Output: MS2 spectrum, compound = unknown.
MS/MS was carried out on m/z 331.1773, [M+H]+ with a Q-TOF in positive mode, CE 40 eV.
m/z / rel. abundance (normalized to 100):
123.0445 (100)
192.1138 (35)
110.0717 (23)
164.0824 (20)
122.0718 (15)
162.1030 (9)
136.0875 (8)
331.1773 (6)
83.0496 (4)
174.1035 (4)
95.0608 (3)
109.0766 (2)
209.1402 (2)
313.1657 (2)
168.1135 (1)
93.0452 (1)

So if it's [M+H]+, the molecule itself is 331.1773 - 1.0073 = 330.1700 Da.
Considering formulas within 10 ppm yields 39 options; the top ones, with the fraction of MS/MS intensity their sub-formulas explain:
C10H22N10OS +0.4 ppm, 100%
C14H23FN4O4 -0.9 ppm, 100%
C15H27N2O4P -2.5 ppm, 100%
C17H22N4O3 +2.5 ppm, 100%
C16H27ClN2O3 -3.0 ppm, 100%
Rather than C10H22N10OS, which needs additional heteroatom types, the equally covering C17H22N4O3 is selected (+2.5 ppm, RDBE 9).
My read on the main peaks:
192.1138 C10H14N3O+, loss of C7H9NO2
164.0824 C8H10N3O+, loss of C9H13NO2
123.0445 C7H7O2+, loss of C10H16N4O
122.0718 C6H8N3+, loss of C11H15NO3
110.0717 C5H8N3+, loss of C12H15NO3
These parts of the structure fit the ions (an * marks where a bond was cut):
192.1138 *C1CCOCC1Nc1ccnc(C)n1
164.0824 *COCC(*)Nc1ccnc(C)n1
123.0445 *C(=O)c1c(C)coc1C
122.0718 *C(*)Nc1ccnc(C)n1
Match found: C17H22N4O3 / c1(C)occ(C)c1C(=O)NC1CCOCC1Nc1ccnc(C)n1
